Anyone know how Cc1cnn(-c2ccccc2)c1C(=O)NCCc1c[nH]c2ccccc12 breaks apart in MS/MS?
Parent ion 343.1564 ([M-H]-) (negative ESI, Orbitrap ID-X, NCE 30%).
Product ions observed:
Peak  mass/charge  Relative intensity  annotation
1  41.998  52  CNO-
2  64.019  10  C4H2N-
3  92.050  5
4  157.076  100  C10H9N2-
5  159.091  9  C10H11N2-
6  185.071  2  C11H9N2O-
7  200.081  62  C11H10N3O-
8  343.154  40  C21H19N4O-
